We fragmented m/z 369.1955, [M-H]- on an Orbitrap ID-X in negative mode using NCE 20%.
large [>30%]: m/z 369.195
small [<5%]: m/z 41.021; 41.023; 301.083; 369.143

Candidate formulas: C10H24F6N8 (-0.1 ppm), C18H23FN8 (-0.5 ppm), C17H27F5N2O (-4.3 ppm); 27 CHNOPSFCl formulas within 5 ppm. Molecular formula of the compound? C18H23FN8. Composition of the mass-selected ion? C18H22FN8-. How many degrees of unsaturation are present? 11.
